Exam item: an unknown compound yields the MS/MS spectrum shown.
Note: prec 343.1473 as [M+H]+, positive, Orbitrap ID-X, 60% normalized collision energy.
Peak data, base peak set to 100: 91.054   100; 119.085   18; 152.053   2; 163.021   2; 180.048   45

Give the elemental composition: C19H22N2O2S
Structure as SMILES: CCC(C(=O)Nc1sc2c(c1C(N)=O)CCCC2)c1ccccc1
